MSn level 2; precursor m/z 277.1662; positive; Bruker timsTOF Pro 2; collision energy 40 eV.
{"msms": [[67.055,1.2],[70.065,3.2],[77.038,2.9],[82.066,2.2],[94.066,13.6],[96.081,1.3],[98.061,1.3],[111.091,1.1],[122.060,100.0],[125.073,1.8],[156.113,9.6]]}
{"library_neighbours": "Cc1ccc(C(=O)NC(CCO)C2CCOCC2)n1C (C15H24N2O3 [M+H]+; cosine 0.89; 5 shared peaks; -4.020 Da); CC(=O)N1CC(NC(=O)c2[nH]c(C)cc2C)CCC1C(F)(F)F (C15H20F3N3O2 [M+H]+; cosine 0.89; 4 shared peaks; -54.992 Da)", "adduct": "[M+H]+", "neutral_mass": "276.1586", "candidate_formulas": "C14H20N4O2 (+1.1 ppm), C14H28OS2 (+2.8 ppm), C9H21ClN8 (+4.2 ppm), C13H25ClN2O2 (-5.5 ppm), C13H24O6 (+5.9 ppm); 9 CHNOPSFCl formulas within 10 ppm", "formula": "C14H20N4O2", "fragments": "156.113 C7H14N3O+; 122.060 C7H8NO+; 94.066 C6H8N+", "smiles": "Cc1cc(C)c(C(=O)N2CCC3C(C2)NC(=O)N3C)[nH]1"}
